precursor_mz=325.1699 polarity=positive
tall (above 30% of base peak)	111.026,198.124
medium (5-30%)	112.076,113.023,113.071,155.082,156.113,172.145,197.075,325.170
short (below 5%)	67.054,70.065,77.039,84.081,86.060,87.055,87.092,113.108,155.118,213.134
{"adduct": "[M+H]+", "candidate_formulas": "C12H25FN4O3S (-1.6 ppm), C15H24N4O2S (+1.9 ppm), C19H26ClFO (-9.2 ppm); 32 CHNOPSFCl formulas within 10 ppm", "formula": "C15H24N4O2S", "smiles": "CC(=O)N1CCN(CCNC(=O)NCc2sccc2C)CC1", "instrument": "Bruker timsTOF Pro 2", "collision_energy": "20/40/60 eV combined", "ccs": "179.9"}
